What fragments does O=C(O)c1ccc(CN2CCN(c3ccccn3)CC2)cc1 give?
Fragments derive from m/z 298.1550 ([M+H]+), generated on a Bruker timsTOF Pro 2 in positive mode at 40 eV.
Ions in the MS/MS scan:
strong (>30%): 121.076 [C7H9N2+] 135.044 161.099
medium (5-30%): 219.045
weak (<5%): 102.093
Collision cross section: 195.1
